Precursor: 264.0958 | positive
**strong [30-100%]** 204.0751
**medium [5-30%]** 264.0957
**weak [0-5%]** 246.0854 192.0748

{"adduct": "[M+H]+", "formula": "C10H12F3N3O2", "groups": "carboxylic acid, pyrimidine, trifluoromethyl", "smiles": "Cc1cc(C(F)(F)F)nc(N(C)CCC(=O)O)n1", "instrument": "Bruker timsTOF Pro 2", "collision_energy": "20 eV", "ccs": "151.8"}
